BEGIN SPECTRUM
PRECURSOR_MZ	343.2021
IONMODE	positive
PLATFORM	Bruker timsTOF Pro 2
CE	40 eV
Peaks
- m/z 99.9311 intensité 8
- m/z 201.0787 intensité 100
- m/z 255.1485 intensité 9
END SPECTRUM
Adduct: [M+H]+
Formula: C20H26N2O3
Smiles: O=C(C1Cc2ccccc2CN1C(=O)COCC1CC1)N1CCCC1
